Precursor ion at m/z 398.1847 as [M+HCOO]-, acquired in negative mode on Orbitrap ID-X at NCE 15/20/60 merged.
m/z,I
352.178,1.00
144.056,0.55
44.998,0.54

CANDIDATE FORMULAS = C16H24FN5O3 (+0.5 ppm), C17H28N3O3P (-0.9 ppm), C19H23N5O2 (+3.7 ppm), C15H28FNO7 (+4.3 ppm); 16 CHNOPSFCl formulas within 5 ppm
FORMULA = C19H23N5O2
NEUTRAL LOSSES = CH2O2 (formic acid from the adduct) to 352.178
RDBE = 11
GROUPS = amide; lactam; pyridine; imidazole
SMILES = c1c(C(=O)NC2CCN(C3CCCCC3)C2=O)ccnc1-c1ncc[nH]1
